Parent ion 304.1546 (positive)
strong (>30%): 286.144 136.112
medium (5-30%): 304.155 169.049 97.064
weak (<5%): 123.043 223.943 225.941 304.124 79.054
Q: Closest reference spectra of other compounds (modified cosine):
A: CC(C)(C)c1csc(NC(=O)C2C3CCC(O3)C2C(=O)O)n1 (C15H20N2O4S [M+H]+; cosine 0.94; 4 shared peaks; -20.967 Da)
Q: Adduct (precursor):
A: [M+H]+
Q: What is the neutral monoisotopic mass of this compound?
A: 303.1471
Q: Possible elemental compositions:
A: C8H23FN5O4P (+0.5 ppm), C17H21NO4 (+0.9 ppm), C12H24F3NO2S (-2.2 ppm), C12H22ClN5O2 (+3.7 ppm); 11 CHNOPSFCl formulas within 5 ppm
Q: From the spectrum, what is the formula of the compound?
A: C17H21NO4
Q: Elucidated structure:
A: CCc1cccc(C)c1NC(=O)C1C2CCC(O2)C1C(=O)O
Q: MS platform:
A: Orbitrap ID-X
Q: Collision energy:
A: NCE 15
